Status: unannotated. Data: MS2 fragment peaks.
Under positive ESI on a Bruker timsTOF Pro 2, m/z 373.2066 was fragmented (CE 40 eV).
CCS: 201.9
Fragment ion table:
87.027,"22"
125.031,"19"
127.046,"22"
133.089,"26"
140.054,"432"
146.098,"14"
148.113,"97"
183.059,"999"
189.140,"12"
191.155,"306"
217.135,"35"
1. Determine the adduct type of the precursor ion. [M+H]+
2. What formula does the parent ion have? C20H29N4OS+
3. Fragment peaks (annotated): 217.135 C13H17N2O+; 191.155 C12H19N2+; 183.059 C8H11N2OS+; 148.113 C10H14N+; 140.054 C7H10NS+
4. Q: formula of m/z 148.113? C10H14N+
5. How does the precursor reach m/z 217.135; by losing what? C7H12N2S
6. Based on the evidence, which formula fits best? C20H28N4OS
7. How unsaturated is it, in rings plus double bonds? 9
8. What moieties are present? aniline nitrogen; urea; benzene ring; piperazine; thiazole
9. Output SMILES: CCc1cnc(CCNC(=O)N2CCN(c3cccc(C)c3C)CC2)s1
